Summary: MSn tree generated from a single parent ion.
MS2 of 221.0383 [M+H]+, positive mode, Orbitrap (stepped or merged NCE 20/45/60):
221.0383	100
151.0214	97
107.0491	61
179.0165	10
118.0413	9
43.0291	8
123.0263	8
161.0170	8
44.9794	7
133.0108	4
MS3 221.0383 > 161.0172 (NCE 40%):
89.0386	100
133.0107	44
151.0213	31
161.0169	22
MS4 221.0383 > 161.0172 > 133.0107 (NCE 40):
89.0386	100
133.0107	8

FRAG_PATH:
C10H9N2O2S+ -(C2H4O2)-> C8H5N2S+ -(N2)-> C8H5S+
formula	C10H8N2O2S
smiles	NC1=NC(=O)C(=Cc2ccc(O)cc2)S1
name	Z-5-(4-Hydroxybenzylidene)-2-imino-1,3-thiazolidin-4-one
